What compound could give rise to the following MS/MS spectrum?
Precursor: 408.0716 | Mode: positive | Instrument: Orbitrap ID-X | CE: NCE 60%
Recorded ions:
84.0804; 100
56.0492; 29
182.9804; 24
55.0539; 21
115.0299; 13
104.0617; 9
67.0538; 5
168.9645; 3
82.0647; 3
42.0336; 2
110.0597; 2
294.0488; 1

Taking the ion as [M+H]+, the neutral mass is 408.0716 - 1.0073 = 407.0643 Da.
Elemental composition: C18H19BrFN3O2, -0.4 ppm, RDBE 10.
So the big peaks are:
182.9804 C8H8Br+, loss of C10H12FN3O2
168.9645 C7H6Br+, loss of C11H14FN3O2
115.0299 C4H4FN2O+, loss of C14H16BrNO
84.0804 C5H10N+, loss of C13H10BrFN2O2; tetrahydropyridinium (piperidine type)
67.0538 C5H7+, loss of C13H13BrFN3O2
56.0492 C3H6N+, loss of C15H14BrFN2O2
55.0539 C4H7+, loss of C14H13BrFN3O2
Structural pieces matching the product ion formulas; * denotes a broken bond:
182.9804 *CCc1ccccc1Br
168.9645 *Cc1ccccc1Br
115.0299 *Oc1ncc(F)cn1
84.0804 *C1CCN(*)CC1
Candidate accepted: O=C(CCc1ccccc1Br)N1CCC(Oc2ncc(F)cn2)CC1, C18H19BrFN3O2.
